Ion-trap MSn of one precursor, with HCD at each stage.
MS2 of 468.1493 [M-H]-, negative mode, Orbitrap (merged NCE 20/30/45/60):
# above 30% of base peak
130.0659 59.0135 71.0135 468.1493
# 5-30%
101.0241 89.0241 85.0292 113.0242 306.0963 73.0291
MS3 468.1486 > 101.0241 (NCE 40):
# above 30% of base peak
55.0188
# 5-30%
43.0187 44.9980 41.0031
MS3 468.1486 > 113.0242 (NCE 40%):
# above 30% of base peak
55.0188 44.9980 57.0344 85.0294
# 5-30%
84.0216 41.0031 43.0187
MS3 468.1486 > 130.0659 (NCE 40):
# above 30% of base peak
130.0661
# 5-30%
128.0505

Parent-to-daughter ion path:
C21H26NO11- -(C17H21NO8)-> C4H5O3-
C21H26NO11- -(C16H21NO8)-> C5H5O3-
C21H26NO11- -(C12H18O11)-> C9H8N-
1. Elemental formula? C21H27NO11
2. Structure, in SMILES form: C1(O)C(OC2C(O)C(O)COC2n2cc(CC(=O)O)c3ccccc32)OC(CO)C(O)C1O
